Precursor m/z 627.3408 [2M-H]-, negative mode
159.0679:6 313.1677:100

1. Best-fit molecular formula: C17H22N4O2
2. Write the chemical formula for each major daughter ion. 313.1677 C17H21N4O2-, 159.0679 C8H7N4-
3. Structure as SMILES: CCC1CC(CC(=O)Nc2cccc(-c3nnc[nH]3)c2)CCO1
4. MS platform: Bruker timsTOF Pro 2
5. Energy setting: 20/40/60 eV combined
6. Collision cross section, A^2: 260.5
